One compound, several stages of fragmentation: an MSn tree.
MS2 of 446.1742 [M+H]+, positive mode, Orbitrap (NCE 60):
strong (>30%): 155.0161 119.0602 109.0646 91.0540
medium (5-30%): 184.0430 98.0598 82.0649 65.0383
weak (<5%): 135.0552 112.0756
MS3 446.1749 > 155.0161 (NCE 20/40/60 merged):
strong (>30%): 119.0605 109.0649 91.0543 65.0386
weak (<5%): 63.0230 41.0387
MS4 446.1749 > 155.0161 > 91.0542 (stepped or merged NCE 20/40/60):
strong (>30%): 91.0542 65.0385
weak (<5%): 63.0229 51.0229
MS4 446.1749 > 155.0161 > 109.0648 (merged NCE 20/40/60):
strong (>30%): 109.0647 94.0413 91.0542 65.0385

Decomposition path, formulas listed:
C22H28N3O5S+ -(C15H21N3O3)-> C7H7O2S+ -(O2S)-> C7H7+
- Which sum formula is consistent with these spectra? C22H27N3O5S
- Resolved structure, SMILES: CCOC(=O)Nc1ccc(NC(=O)C2CCN(S(=O)(=O)c3ccc(C)cc3)CC2)cc1
